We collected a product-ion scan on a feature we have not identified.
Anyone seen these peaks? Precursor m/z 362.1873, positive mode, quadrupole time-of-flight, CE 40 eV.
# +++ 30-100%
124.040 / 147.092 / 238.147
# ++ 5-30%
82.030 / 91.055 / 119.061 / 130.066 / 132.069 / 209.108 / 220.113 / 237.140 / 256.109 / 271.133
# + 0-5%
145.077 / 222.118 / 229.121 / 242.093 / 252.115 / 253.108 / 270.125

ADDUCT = [M+H]+
FORMULA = C22H23N3O2
SMILES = Cc1nc(C(=O)N2CCCN(Cc3ccccc3)c3ccccc32)c(C)o1
